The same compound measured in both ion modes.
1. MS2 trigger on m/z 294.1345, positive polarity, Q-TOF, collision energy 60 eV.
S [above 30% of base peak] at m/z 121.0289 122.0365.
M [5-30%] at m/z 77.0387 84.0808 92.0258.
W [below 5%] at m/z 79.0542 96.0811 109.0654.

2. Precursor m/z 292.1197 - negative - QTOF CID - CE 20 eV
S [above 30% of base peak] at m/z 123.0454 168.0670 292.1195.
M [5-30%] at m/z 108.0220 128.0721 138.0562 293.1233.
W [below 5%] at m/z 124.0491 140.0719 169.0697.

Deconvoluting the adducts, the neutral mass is 293.1272 from 294.1345 as [M+H]+, 293.1270 from 292.1197 as [M-H]-.
1. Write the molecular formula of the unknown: C15H19NO5
2. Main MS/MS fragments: from the [M-H]- precursor, 168.0670 C8H10NO3-; 138.0562 C7H8NO2-; 128.0721 C6H10NO2-; 123.0454 C7H7O2-; 108.0220 C6H4O2-
3. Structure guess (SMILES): COc1ccccc1OCC(=O)NC1(C(=O)O)CCCC1
